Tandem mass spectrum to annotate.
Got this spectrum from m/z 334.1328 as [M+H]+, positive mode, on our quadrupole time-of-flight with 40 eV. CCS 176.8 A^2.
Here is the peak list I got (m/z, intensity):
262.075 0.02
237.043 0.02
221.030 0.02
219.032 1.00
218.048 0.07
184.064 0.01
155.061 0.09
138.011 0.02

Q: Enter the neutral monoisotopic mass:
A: 333.1244
Q: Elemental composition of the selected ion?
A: C17H21ClN3O2+
Q: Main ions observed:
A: 219.032 C11H8ClN2O+; 218.048 C11H9ClN3+; 155.061 C10H7N2+
Q: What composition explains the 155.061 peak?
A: C10H7N2+
Q: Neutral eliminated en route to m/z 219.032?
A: C6H13NO
Q: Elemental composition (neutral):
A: C17H20ClN3O2
Q: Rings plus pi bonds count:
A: 9
Q: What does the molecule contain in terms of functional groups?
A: amide; benzene ring; pyrazole; aryl chloride
Q: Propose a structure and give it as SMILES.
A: Cc1cn(-c2ccccc2Cl)nc1C(=O)N1CCOCCC1C
Q: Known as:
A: 4-[1-(2-chlorophenyl)-4-methyl-1H-pyrazole-3-carbonyl]-5-methyl-1,4-oxazepane
